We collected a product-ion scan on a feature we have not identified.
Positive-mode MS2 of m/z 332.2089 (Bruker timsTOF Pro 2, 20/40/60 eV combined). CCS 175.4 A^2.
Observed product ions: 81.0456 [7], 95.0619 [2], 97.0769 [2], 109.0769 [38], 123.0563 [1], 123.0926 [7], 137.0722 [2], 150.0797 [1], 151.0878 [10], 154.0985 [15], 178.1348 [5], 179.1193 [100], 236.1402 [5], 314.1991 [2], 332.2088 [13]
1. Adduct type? [M+H]+
2. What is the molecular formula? C17H25N5O2
3. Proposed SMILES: CCn1cc(C2OCCCC2NC(=O)Cn2nc(C)cc2C)cn1
4. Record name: 2-(3,5-dimethyl-1H-pyrazol-1-yl)-N-[(2R,3S)-2-(1-ethyl-1H-pyrazol-4-yl)oxan-3-yl]acetamide
